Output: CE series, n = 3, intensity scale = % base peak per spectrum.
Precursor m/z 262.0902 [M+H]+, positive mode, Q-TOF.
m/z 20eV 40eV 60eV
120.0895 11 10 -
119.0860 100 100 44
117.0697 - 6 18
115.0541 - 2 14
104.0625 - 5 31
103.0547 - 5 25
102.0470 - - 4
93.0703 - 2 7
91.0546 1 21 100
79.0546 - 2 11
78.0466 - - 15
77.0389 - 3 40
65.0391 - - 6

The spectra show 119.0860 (C9H11+) as the strongest signal at low energy, with 91.0546 (C7H7+) taking its place at high energy.
1. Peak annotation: 119.0860 C9H11+; 117.0697 C9H9+; 104.0625 C8H8+; 103.0547 C8H7+; 91.0546 C7H7+; 77.0389 C6H5+
2. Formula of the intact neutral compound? C14H15NO2S
3. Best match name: 2-[(3,5-dimethylphenyl)methanesulfonyl]pyridine
4. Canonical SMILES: Cc1cc(C)cc(CS(=O)(=O)c2ccccn2)c1
